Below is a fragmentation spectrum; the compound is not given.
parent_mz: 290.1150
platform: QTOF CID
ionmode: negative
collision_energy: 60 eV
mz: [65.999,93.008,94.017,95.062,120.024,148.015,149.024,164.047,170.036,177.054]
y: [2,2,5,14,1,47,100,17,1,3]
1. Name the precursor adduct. [M-H]-
2. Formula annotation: C14H17N3O4
3. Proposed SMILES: CCn1cc(C(=O)N(C)Cc2cc(C(=O)O)c(C)o2)cn1
